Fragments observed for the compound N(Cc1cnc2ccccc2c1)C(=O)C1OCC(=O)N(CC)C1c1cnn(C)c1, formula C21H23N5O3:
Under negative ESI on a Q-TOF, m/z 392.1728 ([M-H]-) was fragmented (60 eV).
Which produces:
#1 81.047=6 C4H5N2-
#2 108.034=5
#3 128.050=100 C9H6N-
#4 132.055=5 C7H6N3-
#5 146.038=5
#6 149.037=4 C7H5N2O2-
#7 157.075=4 C10H9N2-
#8 266.062=5
